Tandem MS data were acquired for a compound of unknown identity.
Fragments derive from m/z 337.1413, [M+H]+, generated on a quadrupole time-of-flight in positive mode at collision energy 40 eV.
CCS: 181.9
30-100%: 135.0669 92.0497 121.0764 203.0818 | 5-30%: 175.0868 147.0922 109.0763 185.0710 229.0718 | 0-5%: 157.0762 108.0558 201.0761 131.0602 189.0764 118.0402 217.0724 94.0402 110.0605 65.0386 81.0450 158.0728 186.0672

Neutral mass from [M+H]+: 337.1413 - 1.0073 = 336.1340 Da.
Mass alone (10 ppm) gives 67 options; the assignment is C17H16N6O2, error +1.6 ppm, RDBE 13.
Breaking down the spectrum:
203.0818 C11H11N2O2+, loss of C6H6N4
175.0868 C10H11N2O+, loss of C7H6N4O
147.0922 C9H11N2+, loss of C8H6N4O2
135.0669 C6H7N4+, loss of C11H10N2O2
121.0764 C7H9N2+, loss of C10H8N4O2
109.0763 C6H9N2+, loss of C11H8N4O2
92.0497 C6H6N+, loss of C11H11N5O2
Substructures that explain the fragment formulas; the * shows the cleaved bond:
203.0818 *C(=O)C1CC(=O)N(Cc2ccccn2)C1
175.0868 *C1CC(=O)N(Cc2ccccn2)C1
135.0669 *Nc1ccnc2ccnn12
121.0764 *CN(*)Cc1ccccn1
The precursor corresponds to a C17H16N6O2 species with structure O=C(Nc1ccnc2ccnn12)C1CC(=O)N(Cc2ccccn2)C1.
Remember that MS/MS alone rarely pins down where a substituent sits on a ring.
